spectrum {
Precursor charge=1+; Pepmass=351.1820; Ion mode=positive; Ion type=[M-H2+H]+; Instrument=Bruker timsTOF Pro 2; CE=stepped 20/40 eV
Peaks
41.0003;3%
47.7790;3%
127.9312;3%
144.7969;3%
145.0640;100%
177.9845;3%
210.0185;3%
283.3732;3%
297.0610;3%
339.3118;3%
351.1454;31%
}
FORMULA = C20H24N4O2
FRAGMENTS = 145.0640 C10H9O+
RDBE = 11
GROUPS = methoxy; tertiary amine; benzene ring; pyrrolidine
SMILES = COC1CC(c2nc(C3CC3)n[nH]2)N(CC2=Cc3ccccc3OC2)C1
